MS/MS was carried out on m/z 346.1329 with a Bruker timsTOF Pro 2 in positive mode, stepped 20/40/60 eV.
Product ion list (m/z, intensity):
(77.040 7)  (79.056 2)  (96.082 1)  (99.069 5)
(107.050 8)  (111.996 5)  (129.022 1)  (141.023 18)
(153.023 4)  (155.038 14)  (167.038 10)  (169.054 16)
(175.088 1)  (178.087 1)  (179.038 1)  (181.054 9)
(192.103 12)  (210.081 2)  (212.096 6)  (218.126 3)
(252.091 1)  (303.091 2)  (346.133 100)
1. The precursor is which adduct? [M+H]+
2. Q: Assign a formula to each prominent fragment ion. 192.103 C11H14NO2+; 169.054 C8H10ClN2+; 167.038 C8H8ClN2+; 155.038 C7H8ClN2+; 141.023 C6H6ClN2+
3. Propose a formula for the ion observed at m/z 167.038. C8H8ClN2+
4. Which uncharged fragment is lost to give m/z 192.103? C7H7ClN2
5. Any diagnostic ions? 77.040 = phenyl
6. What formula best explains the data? C18H20ClN3O2
7. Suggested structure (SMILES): n1cccc(Cl)c1N1CCCN(C(=O)COc2ccccc2)CC1
